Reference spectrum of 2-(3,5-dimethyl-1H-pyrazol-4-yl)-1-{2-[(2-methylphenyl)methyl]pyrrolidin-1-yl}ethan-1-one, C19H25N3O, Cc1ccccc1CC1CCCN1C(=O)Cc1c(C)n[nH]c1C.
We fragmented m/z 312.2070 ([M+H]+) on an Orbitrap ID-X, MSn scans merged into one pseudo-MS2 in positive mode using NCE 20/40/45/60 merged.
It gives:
109.0758 [1.00] / 137.0709 [0.73] / 105.0697 [0.69] / 159.1167 [0.68] / 176.1433 [0.65] / 312.2075 [0.62] / 42.0338 [0.40] / 68.0493 [0.24] / 131.0854 [0.23] / 129.0697 [0.18] / 51.0229 [0.14] / 79.0541 [0.14]
